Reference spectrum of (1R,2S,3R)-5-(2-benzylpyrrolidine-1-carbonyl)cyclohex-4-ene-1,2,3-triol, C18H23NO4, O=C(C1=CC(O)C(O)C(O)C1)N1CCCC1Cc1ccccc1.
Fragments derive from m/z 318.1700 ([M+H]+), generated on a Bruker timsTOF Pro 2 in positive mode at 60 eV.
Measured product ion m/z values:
(77.0384,3), (83.0493,8), (91.0546,100), (93.0337,14), (94.0654,2), (95.0494,3), (103.0552,4), (105.0698,3), (111.0449,4), (115.0544,20), (117.0702,24), (121.0287,8), (127.0551,3), (128.0625,8), (130.0664,3), (130.0779,4), (132.0805,5), (160.1125,6), (170.0980,2)
